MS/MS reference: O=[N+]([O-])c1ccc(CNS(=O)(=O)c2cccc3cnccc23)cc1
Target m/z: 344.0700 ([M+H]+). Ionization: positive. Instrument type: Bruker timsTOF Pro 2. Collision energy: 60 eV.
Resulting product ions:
strong (>30%): 129.0583 [C9H7N+]
medium (5-30%): 102.0472 117.0581 128.0506 [C9H6N+] 144.0693 146.0610
weak (<5%): 89.0392 [C7H5+] 103.0545 145.0534 209.0385 [C9H9N2O2S+]
